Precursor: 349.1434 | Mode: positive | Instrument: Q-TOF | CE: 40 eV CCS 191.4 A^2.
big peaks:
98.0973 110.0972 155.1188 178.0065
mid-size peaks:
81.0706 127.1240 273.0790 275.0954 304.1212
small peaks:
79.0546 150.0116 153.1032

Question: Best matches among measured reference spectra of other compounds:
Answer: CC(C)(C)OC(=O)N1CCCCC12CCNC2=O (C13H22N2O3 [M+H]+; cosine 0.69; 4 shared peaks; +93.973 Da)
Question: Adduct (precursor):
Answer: [M+H]+
Question: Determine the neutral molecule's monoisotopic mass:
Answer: 348.1353
Question: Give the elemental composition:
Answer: C17H21ClN4O2
Question: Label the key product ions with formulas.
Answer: 275.0954 C15H16ClN2O+; 178.0065 C9H5ClNO+; 155.1188 C8H15N2O+; 110.0972 C7H12N+; 98.0973 C6H12N+
Question: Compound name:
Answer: N-[1-(carbamoylmethyl)-2-methylpiperidin-3-yl]-5-chloro-1H-indole-2-carboxamide
Question: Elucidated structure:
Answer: CC1C(NC(=O)c2cc3cc(Cl)ccc3[nH]2)CCCN1CC(N)=O
